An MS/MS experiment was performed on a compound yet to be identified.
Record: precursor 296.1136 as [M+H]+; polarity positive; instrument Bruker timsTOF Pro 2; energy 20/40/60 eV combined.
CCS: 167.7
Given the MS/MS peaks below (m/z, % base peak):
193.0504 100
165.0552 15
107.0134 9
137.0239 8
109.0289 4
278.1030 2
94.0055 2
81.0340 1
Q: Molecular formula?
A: C14H17NO6
Q: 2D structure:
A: C1COc2c(OC)cc(C(=O)NCC(C)C(=O)O)cc2O1
